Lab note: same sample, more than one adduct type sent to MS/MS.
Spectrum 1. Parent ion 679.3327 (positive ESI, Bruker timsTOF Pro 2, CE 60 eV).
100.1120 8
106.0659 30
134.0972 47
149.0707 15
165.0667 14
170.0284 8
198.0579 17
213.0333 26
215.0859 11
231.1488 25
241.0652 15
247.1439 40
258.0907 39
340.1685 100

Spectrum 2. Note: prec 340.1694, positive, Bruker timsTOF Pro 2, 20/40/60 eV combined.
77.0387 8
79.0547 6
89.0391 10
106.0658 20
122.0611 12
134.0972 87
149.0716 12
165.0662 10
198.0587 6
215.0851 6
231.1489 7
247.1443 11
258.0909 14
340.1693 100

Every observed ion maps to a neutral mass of 339.1627 from 679.3327 as [2M+H]+, 339.1621 from 340.1694 as [M+H]+.
1. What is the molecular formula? C16H25N3O3S
2. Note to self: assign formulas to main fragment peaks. from the [M+H]+ precursor, 258.0909 C10H16N3O3S+; 149.0716 C8H9N2O+; 122.0611 C7H8NO+; 106.0658 C7H8N+; 89.0391 C7H5+
3. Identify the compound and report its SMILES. CN(C)S(=O)(=O)c1ccc(CNC(=O)NC2CCCCC2)cc1
